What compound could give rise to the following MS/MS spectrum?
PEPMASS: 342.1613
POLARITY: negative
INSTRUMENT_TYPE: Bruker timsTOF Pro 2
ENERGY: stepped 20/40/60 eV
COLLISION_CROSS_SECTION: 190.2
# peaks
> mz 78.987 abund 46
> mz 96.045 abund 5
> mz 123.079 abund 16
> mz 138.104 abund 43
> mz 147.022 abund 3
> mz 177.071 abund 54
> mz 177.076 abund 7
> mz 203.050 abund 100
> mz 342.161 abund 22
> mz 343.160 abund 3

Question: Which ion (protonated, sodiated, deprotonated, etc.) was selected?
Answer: [M-H]-
Question: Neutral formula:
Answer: C14H25N5O3S
Question: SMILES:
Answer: CC(C)c1nn(C)cc1NC(=O)NC1CCN(S(C)(=O)=O)CC1
